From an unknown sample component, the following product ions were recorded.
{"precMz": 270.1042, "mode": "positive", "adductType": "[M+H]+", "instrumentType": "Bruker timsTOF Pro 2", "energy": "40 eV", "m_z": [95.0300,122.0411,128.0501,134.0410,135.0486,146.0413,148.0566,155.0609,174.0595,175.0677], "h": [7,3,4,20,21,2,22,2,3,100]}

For [M+H]+ the neutral molecule weighs 270.1042 - 1.0073 = 269.0969.
Elemental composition C15H12FN3O (+1.8 ppm, RDBE 11), picked from 21 formulas within 10 ppm.
Peak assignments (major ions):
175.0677 C10H8FN2+, loss of C5H5NO
95.0300 C6H4F+, loss of C9H9N3O
Putative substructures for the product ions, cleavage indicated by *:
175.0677 *Cc1ccn(-c2cccc(F)c2)n1
95.0300 *c1cccc(F)c1
Formula C15H12FN3O - structure O=c1ccccn1Cc1ccn(-c2cccc(F)c2)n1.
